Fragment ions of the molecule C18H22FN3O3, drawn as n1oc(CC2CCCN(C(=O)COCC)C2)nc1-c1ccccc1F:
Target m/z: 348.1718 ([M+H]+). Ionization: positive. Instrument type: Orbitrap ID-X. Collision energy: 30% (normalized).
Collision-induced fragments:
Product m/z      height
=======================
     59.049         136
     96.081          54
    110.096          54
    126.091         189
    138.091          73
    149.051         527
    156.102          90
    184.133         999
    262.135          53
    274.135         760
    302.130          64
    348.172         601
